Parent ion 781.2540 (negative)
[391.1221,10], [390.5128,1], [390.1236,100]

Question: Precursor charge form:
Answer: [2M-H]-
Question: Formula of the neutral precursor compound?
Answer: C17H21N5O4S
Question: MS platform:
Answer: Bruker timsTOF Pro 2
Question: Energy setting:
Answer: 20 eV
Question: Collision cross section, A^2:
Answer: 258.4
